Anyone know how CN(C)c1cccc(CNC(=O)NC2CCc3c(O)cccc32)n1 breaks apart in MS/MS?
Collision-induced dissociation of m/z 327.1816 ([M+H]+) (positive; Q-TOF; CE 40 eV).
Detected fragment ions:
94.0653:11[C6H8N+] 95.0727:5[C6H9N+] 105.0701:12[C8H9+] 106.0653:21[C7H8N+] 120.0685:3[C7H8N2+] 133.0652:51[C9H9O+] 135.0922:100[C8H11N2+] 152.1189:18[C8H14N3+] 178.0981:13[C9H12N3O+]
CCS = 180.6
